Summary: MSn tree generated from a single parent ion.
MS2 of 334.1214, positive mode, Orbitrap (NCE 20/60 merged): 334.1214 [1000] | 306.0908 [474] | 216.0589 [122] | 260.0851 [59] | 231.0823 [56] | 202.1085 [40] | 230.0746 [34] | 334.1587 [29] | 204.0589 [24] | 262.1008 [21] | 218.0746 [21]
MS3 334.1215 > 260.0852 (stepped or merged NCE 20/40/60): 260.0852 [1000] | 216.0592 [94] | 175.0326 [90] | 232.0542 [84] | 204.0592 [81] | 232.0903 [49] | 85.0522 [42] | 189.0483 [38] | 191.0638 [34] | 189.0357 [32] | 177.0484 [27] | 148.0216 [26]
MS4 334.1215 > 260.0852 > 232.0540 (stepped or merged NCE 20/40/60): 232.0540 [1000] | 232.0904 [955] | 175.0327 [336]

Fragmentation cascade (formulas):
C16H20N3O3S+ -(C3H6O2)-> C13H14N3OS+ -(C2H4)-> C11H10N3OS+
What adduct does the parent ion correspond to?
[M+H]+
Candidate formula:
C16H19N3O3S
Enter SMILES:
C1CC(C(=O)OCC)c2c1sc1ncnc(N3CCOCC3)c21
